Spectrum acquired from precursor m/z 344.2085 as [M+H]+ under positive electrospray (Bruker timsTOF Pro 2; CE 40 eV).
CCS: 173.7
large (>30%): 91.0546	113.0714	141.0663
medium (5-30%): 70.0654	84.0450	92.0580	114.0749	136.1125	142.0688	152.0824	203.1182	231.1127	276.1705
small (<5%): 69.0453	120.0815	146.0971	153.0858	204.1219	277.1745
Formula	C18H25N5O2
Smiles	CCN(Cc1ccccc1)C(=O)CNC(=O)NC(C)Cn1ccnc1
